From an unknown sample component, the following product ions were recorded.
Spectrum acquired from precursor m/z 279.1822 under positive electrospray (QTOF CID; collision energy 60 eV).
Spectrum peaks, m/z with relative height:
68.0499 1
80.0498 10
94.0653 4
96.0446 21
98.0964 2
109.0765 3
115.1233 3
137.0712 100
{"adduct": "[M+H]+", "formula": "C14H22N4O2", "smiles": "Cc1nc(C)c(CC(=O)N2CC(C)NC(C)C2)c(=O)[nH]1"}
